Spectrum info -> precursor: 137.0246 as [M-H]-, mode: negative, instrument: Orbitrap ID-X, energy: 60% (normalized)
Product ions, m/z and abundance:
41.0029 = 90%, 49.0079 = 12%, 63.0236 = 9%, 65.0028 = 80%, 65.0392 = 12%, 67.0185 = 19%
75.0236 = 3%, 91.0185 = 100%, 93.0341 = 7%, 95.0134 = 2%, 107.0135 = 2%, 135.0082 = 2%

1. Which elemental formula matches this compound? C7H6O3
2. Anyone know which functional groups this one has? aldehyde; phenol; benzene ring
3. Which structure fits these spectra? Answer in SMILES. O=Cc1ccc(O)cc1O
4. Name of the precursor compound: 2,4-DIHYDROXYBENZALDEHYDE
5. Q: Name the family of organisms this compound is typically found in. Moraceae
